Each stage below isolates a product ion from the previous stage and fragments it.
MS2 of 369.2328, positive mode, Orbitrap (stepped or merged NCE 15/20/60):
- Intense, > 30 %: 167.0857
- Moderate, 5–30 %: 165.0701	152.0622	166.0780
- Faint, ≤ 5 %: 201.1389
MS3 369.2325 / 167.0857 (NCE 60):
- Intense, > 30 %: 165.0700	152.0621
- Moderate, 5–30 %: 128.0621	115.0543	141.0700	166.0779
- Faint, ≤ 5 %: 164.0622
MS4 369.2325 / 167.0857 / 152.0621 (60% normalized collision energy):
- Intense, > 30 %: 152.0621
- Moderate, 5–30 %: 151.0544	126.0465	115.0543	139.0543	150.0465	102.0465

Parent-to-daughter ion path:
C26H29N2+, minus C13H18N2 gives C13H11+, minus CH3 gives C12H8+
adduct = [M+H]+
formula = C26H28N2
class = Benzene and substituted derivatives / Diphenylmethanes
name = cinnarizine
smiles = C(=Cc1ccccc1)CN1CCN(C(c2ccccc2)c2ccccc2)CC1
